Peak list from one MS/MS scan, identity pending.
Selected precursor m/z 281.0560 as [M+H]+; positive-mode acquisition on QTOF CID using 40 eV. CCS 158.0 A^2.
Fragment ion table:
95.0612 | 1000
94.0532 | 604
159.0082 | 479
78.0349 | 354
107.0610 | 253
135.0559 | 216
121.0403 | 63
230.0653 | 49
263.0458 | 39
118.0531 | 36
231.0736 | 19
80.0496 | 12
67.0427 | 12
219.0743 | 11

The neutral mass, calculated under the [M+H]+ assumption, is 281.0560 - 1.0073 = 280.0487 Da.
Got 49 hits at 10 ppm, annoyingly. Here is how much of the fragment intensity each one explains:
C8H8N8O2S -1.3 ppm, 100%
C13H10F2N2OS +1.9 ppm, 100%
C10H11F3N2O2S -2.2 ppm, 100%
C9H17N2O2PS2 +6.5 ppm, 100%
C8H5FN8O3 +6.6 ppm, 99%
Although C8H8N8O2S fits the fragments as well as C13H10F2N2OS does, the formula is C13H10F2N2OS (+1.9 ppm, RDBE 9).
Fragments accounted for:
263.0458 C13H9F2N2S+, loss of water (H2O)
159.0082 C7H5F2S+, loss of C6H6N2O
135.0559 C7H7N2O+, loss of C6H4F2S
121.0403 C6H5N2O+, loss of C7H6F2S
Interpreted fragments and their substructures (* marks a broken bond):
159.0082 *CSc1ccc(F)c(F)c1
135.0559 *CC(=O)Nc1ccccn1
121.0403 *C(=O)Nc1ccccn1
The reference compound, O=C(CSc1ccc(F)c(F)c1)Nc1ccccn1, has the formula C13H10F2N2OS.
